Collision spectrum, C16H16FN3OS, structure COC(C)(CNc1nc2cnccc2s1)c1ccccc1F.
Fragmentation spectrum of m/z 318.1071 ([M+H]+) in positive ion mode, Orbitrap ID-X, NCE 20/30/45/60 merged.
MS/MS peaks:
strong, over 30%: [286.081 318.107]
medium, 5 to 30%: [137.016 151.019 151.032 152.027 245.054 251.051 252.093]
weak, up to 5%: [109.044 115.054 125.016 135.060 136.009 155.007 226.043 244.046 252.059 266.074]
